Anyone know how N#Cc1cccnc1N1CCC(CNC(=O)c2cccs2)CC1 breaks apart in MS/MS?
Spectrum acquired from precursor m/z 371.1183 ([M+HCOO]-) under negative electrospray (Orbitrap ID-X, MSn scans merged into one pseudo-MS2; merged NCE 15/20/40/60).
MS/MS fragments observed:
+++ (>30%): 44.998 82.996
++ (5-30%): 325.112
+ (<5%): 198.103 241.109
